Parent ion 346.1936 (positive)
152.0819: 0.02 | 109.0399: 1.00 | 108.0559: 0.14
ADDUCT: [M+H]+
NEUTRAL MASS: 345.1853
CANDIDATE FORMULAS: C14H27F4N3S (+0.4 ppm), C18H29ClFNO2 (-2.2 ppm), C19H24FN3O2 (+3.1 ppm), C14H22F3N7 (-7.4 ppm), C17H32NO2PS (-8.2 ppm); 39 CHNOPSFCl formulas within 10 ppm
FORMULA: C19H24FN3O2
SMILES: CCC(CC)n1nc(C(=O)N2CCOc3ccc(F)cc3C2)cc1C
INSTRUMENT: Bruker timsTOF Pro 2
COLLISION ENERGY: 60 eV
CCS: 183.1
